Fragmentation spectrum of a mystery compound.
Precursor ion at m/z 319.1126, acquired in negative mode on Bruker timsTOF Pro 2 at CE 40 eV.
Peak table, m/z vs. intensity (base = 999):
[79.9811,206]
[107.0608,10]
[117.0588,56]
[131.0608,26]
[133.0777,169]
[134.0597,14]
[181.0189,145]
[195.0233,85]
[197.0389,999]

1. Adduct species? [M-H]-
2. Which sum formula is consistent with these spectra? C16H20N2O3S
3. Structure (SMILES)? NS(=O)(=O)c1ccc2c(c1)N(C(=O)CC1=CCCCC1)CC2
